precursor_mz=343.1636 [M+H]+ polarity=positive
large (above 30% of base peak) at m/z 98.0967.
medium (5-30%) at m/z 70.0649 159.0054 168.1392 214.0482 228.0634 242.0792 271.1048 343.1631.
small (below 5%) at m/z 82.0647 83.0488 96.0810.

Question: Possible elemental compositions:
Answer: C17H21F3N2O2 (+2.4 ppm), C17H24F2N2OS (-4.1 ppm), C16H23FN2O5 (-8.1 ppm); 55 CHNOPSFCl formulas within 10 ppm
Question: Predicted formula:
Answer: C17H21F3N2O2
Question: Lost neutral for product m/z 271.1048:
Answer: C4H8O
Question: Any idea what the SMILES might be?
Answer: O=C(NC1CCN(CC2CCOC2)CC1)c1cc(F)c(F)c(F)c1
Question: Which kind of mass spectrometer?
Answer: Bruker timsTOF Pro 2
Question: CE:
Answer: 40 eV
Question: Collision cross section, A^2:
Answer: 179.9
